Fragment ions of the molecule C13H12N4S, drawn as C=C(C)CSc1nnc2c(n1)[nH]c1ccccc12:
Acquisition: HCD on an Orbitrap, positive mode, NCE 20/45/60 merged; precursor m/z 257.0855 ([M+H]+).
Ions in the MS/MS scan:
55.054 : 0.25 C4H7+, 120.003 : 0.02, 142.053 : 0.10, 144.056 : 0.02, 145.063 : 0.12, 146.006 : 0.06, 147.014 : 0.04, 173.017 : 0.06, 174.025 : 0.16, 202.031 : 0.08 C9H6N4S+, 203.039 : 0.13 C9H7N4S+, 257.086 : 1.00 C13H13N4S+
